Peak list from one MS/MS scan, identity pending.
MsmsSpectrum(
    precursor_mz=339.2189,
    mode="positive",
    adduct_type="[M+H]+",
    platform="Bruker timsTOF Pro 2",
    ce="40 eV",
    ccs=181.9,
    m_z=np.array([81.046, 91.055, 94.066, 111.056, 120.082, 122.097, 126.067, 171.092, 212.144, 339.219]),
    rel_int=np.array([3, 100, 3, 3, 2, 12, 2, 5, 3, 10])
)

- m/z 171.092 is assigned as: C11H11N2+
- For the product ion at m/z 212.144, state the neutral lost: C5H9N3O
- Which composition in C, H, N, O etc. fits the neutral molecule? C20H26N4O
- RDBE: 10
- Which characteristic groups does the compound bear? amide, tertiary amine, benzene ring, pyrrolidine, pyrazole
- Structure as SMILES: O=C(Cn1cccn1)NCC1CN(Cc2ccccc2)CC12CCC2
